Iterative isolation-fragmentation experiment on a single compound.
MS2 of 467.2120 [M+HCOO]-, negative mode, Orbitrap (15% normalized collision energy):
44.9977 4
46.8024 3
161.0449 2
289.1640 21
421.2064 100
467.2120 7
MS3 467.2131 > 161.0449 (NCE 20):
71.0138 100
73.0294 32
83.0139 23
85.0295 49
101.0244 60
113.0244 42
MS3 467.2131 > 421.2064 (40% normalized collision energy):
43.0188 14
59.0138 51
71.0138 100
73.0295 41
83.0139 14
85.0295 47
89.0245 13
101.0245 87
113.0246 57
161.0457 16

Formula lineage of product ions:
C20H35O12- -(C14H26O7)-> C6H9O5-
C20H35O12- -(CH2O2)-> C19H33O10-
1. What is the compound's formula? C19H34O10
2. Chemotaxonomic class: Fatty acyl glycosides
3. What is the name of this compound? 1-Octen-3-yl primeveroside
4. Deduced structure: C=CC(CCCCC)OC1OC(COC2OCC(O)C(O)C2O)C(O)C(O)C1O
